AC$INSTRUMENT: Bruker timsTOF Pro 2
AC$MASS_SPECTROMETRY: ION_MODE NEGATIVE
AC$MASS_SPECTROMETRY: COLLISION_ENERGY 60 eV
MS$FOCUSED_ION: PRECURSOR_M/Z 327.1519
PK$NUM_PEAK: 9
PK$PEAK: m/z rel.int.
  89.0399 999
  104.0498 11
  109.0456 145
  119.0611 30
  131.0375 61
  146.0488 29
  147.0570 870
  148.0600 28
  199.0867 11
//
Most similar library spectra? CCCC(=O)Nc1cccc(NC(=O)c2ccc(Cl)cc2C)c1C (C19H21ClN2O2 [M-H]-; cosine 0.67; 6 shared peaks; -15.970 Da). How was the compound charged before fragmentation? [M-H]-. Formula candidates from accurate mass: C19H21FN2O2 (+1.4 ppm), C11H28N4O3S2 (-3.4 ppm), C18H26ClFO2 (-4.1 ppm), C19H24N2OS (-5.4 ppm); 41 CHNOPSFCl formulas within 10 ppm. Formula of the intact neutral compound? C19H21FN2O2. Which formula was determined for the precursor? C19H20FN2O2-. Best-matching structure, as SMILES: CCCC(=O)Nc1cccc(NC(=O)c2cccc(C)c2F)c1C.
